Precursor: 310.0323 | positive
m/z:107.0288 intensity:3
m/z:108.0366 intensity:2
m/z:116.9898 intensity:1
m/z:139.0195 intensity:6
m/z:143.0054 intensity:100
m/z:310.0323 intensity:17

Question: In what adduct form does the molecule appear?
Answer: [M+H]+
Question: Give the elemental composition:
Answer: C12H9ClFN5S
Question: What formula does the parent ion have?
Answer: C12H10ClFN5S+
Question: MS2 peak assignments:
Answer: 143.0054 C7H5ClF+; 107.0288 C7H4F+
Question: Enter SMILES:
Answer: Cn1nnc2c(SCc3c(F)cccc3Cl)ncnc21
Question: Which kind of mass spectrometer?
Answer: Orbitrap ID-X
Question: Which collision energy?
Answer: stepped or merged NCE 20/30/60
